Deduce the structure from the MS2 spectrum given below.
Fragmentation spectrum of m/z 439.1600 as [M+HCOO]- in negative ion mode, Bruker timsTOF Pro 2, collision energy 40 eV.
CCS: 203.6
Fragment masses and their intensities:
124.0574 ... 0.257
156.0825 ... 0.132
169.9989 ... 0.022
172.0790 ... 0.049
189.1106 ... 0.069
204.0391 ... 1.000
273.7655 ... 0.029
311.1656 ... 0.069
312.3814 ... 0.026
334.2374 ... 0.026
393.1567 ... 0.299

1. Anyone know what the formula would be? C19H21F3N4O2
2. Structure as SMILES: COc1ccc2c(c1)C1(CC1)CN(C(=O)NCc1cn(C)nc1C(F)(F)F)C2
